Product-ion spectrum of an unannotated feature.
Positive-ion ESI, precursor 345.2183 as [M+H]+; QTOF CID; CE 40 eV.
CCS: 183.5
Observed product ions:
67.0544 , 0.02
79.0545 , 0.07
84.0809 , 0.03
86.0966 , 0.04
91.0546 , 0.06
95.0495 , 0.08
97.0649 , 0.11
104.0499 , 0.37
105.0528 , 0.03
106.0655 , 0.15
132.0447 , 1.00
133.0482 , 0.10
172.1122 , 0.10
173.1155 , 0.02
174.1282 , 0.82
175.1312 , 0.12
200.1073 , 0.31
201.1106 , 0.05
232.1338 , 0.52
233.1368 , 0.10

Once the [M+H]+ adduct is accounted for, M = 345.2183 - 1.0073 = 344.2110 Da.
26 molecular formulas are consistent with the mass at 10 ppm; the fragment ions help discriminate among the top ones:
C13H28N8OS +1.0 ppm, 59%
C20H28N2O3 +3.0 ppm, 90%
C13H25FN8O2 +7.5 ppm, 60%
Preferred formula C20H28N2O3 -- +3.0 ppm, RDBE 8, strongest fragment support.
How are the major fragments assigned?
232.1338 C14H18NO2+, loss of C6H11NO
200.1073 C13H14NO+, loss of C7H15NO2
174.1282 C12H16N+, loss of C8H13NO3
132.0447 C8H6NO+, loss of C12H23NO2
106.0655 C7H8N+, loss of C13H21NO3
104.0499 C7H6N+, loss of C13H23NO3
97.0649 C6H9O+, loss of C14H20N2O2
Proposed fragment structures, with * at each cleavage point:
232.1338 *C(NC1CCCC1C(=O)OC)c1ccccc1
200.1073 *C(C(=O)N1CCCCC1)c1ccccc1
174.1282 *C(NC1CCCC1*)c1ccccc1
132.0447 *NC(C(*)=O)c1ccccc1
Formula C20H28N2O3 - structure COC(=O)C1CCCC1NC(C(=O)N1CCCCC1)c1ccccc1.
